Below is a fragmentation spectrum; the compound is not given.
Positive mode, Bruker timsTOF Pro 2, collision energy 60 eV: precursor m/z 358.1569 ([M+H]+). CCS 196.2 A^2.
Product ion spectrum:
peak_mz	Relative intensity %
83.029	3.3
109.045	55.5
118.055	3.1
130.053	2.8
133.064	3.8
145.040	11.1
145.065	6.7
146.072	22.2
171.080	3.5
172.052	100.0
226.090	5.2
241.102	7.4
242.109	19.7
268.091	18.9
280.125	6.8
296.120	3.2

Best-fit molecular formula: C19H20FN3O3. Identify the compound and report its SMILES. COCC(C)(O)C(=O)Nc1ccc2[nH]c(Cc3ccc(F)cc3)nc2c1.
